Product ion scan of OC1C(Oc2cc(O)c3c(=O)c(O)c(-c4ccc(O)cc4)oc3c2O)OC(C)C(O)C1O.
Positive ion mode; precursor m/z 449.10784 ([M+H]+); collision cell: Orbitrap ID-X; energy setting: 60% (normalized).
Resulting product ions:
Major (> 30 %):
303.05017 [C15H11O7+]
Moderate (5–30 %):
169.01325	121.02836	181.01326 [C8H5O5+]
Minor (≤ 5 %):
153.01825 [C7H5O4+]	247.06018	201.05469
